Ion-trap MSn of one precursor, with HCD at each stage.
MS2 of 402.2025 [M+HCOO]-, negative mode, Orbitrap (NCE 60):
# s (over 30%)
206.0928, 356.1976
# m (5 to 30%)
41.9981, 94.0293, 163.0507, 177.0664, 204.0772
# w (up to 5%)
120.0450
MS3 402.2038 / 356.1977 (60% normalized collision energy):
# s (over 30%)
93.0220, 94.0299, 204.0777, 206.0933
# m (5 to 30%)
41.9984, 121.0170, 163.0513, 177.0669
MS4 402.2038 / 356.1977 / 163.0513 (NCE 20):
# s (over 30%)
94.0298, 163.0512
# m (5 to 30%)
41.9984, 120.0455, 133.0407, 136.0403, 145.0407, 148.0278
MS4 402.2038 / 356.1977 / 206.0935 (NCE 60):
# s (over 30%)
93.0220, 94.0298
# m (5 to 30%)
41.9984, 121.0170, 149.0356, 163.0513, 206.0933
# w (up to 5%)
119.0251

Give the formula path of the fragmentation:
C21H28N3O5-, minus CH2O2 gives C20H26N3O3-, minus C12H19NO gives C8H7N2O2-
C21H28N3O5-, minus CH2O2 gives C20H26N3O3-, minus C10H14O gives C10H12N3O2-
Q: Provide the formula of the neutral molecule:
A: C20H27N3O3
Q: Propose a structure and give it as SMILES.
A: N1(C(=O)C2CC2C2CCCCC2)CCN(C(=O)c2ccc(=O)[nH]c2)CC1
